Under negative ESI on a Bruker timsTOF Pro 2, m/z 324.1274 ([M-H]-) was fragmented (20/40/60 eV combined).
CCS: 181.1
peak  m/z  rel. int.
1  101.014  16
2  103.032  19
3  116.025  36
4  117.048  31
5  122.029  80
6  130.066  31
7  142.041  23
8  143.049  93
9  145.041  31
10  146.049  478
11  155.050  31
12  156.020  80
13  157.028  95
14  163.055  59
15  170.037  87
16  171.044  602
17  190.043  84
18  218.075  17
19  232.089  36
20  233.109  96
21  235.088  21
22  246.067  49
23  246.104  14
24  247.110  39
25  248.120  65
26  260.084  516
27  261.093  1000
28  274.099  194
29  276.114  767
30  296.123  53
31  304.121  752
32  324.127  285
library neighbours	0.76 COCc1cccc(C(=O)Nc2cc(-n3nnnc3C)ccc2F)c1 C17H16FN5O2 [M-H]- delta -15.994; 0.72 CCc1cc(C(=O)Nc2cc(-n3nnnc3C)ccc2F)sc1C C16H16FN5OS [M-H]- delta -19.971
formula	C17H16FN5O
smiles	CCc1ccc(C(=O)Nc2cc(-n3nnnc3C)ccc2F)cc1
